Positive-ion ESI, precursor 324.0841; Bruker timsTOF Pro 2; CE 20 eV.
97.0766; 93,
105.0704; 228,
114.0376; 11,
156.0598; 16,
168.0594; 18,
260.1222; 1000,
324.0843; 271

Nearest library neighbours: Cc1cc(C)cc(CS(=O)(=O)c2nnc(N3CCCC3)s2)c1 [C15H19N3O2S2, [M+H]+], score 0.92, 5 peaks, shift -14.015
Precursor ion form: [M+H]+
What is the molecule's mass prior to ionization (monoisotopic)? 323.0762
Candidate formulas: C14H17N3O2S2 (+1.9 ppm), C9H9F4N7O2 (+4.5 ppm), C12H14N5O4P (-4.7 ppm); 68 CHNOPSFCl formulas within 10 ppm
Assigned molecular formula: C14H17N3O2S2
Major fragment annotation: 105.0704 C8H9+
Structure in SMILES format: c1cccc(C)c1CS(=O)(=O)c1nnc(N2CCCC2)s1
